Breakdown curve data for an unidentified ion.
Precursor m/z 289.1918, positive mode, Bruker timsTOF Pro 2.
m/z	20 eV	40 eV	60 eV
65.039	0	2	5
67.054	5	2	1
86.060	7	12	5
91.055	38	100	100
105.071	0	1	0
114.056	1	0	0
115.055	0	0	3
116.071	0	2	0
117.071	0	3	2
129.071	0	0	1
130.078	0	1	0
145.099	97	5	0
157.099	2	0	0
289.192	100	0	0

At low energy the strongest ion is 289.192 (C17H25N2O2+), but at high energy 91.055 (C7H7+) outgrows it.
Adduct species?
[M+H]+
Can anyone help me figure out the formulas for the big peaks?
145.099 C11H13+; 91.055 C7H7+; 86.060 C4H8NO+
What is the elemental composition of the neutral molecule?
C17H24N2O2
SMILES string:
CNC(=O)C1CN(CC2(c3ccccc3)CCC2)CCO1
Name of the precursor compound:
N-methyl-4-[(1-phenylcyclobutyl)methyl]morpholine-2-carboxamide
